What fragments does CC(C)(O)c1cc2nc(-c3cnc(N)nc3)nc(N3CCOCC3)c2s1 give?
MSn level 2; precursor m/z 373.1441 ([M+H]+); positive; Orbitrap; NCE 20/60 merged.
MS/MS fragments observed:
# Peak m/z | Abund | Ion
228.034 | 12.2 | C10H6N5S+
230.050 | 2.6 | C10H8N5S+
244.065 | 3.0 | C11H10N5S+
271.076 | 9.2 | C12H11N6S+
286.076 | 3.1 | C13H12N5OS+
313.087 | 2.7 | C14H13N6OS+
314.095 | 2.2 | 
315.102 | 22.8 | C14H15N6OS+
357.113 | 37.2 | C16H17N6O2S+
358.121 | 17.0 | C16H18N6O2S+
373.144 | 100.0 | C17H21N6O2S+
